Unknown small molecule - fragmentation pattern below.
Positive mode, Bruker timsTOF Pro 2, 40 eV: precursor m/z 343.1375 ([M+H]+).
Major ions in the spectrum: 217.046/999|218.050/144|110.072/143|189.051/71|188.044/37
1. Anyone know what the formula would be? C18H16F2N4O
2. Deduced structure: Cc1nnc(CNC(=O)c2ccc(-c3ccc(F)cc3)cc2F)n1C
